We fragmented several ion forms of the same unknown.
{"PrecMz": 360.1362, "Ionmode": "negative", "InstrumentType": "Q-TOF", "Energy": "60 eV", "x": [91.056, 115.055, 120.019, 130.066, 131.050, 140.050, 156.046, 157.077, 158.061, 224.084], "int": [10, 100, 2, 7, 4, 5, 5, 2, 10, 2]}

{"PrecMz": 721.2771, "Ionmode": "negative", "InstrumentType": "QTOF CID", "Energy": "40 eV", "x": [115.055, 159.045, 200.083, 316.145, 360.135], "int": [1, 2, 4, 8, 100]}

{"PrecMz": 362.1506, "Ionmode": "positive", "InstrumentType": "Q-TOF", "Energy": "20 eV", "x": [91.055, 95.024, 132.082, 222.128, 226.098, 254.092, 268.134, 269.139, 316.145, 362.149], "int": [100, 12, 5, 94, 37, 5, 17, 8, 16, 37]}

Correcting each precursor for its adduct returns 361.1435 from 360.1362 as [M-H]-; 361.1422 from 721.2771 as [2M-H]-; 361.1433 from 362.1506 as [M+H]+.
- Proposed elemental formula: C21H19N3O3
- Exercise: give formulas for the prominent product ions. from the [M+H]+ precursor, 316.145 C20H18N3O+; 254.092 C14H12N3O2+; 226.098 C13H12N3O+; 95.024 C4H3N2O+; 91.055 C7H7+
- Can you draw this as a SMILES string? O=C(NC1(C(=O)O)Cc2ccccc2C1)c1cnn(Cc2ccccc2)c1
